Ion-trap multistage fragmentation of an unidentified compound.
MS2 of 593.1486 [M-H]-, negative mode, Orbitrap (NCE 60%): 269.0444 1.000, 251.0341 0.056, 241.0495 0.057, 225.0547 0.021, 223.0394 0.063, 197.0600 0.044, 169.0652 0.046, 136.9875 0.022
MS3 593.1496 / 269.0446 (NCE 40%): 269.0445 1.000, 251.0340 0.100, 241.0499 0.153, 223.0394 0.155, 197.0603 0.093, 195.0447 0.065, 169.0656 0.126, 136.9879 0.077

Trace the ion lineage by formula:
C27H29O15-, minus C12H20O10 gives C15H9O5-
1. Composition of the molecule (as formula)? C27H30O15
2. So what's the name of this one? Oroxin B
3. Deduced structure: O=c1cc(-c2ccccc2)oc2cc(OC3OC(COC4OC(CO)C(O)C(O)C4O)C(O)C(O)C3O)c(O)c(O)c12
